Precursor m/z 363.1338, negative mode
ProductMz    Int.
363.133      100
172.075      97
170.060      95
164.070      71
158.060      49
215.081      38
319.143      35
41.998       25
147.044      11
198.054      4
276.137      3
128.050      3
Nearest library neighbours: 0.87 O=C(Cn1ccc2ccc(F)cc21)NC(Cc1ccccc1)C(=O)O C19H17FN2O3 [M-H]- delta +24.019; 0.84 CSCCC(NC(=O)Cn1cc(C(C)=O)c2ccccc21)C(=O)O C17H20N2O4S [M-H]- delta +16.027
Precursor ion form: [M-H]-
Neutral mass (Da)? 364.1423
Possible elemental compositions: C9H20F4N8OS (-1.7 ppm), C21H20N2O4 (-3.4 ppm), C10H26Cl2N6O4 (+5.0 ppm); 49 CHNOPSFCl formulas within 5 ppm
From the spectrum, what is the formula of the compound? C21H20N2O4
Which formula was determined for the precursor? C21H19N2O4-
Q: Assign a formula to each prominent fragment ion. 172.075 C11H10NO-; 170.060 C11H8NO-; 164.070 C9H10NO2-
Identify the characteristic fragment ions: 41.998 = cyanate
Present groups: carboxylic acid; amide; ketone; benzene ring; indole
What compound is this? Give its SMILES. CC(=O)c1cn(CC(=O)NC(Cc2ccccc2)C(=O)O)c2ccccc12
Name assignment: EiM08-11072
MS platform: Orbitrap ID-X
Which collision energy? NCE 20%
